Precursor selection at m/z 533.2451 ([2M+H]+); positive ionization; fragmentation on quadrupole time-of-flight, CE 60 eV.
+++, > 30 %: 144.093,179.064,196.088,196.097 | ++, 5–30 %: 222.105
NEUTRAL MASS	266.1186
FORMULA	C14H19ClN2O
FRAGMENTS	222.105 C13H17ClN+, 196.088 C11H15ClN+, 179.064 C11H12Cl+, 144.093 C11H12+
SMILES	C(=O)(C(C)N)N1CCCC1Cc1ccccc1Cl
NAME	(2S)-2-amino-1-{2-[(2-chlorophenyl)methyl]pyrrolidin-1-yl}propan-1-one
